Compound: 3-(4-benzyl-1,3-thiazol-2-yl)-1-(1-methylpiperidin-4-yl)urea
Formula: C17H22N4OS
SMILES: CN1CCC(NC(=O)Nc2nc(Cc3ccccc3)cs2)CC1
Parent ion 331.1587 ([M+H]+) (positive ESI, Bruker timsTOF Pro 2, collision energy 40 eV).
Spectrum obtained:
m/e        norm. int.
=====================
91.0548    5
98.0971    27
113.0173   29
115.1234   7
138.9967   70
141.1027   100
191.0645   39
217.0435   38
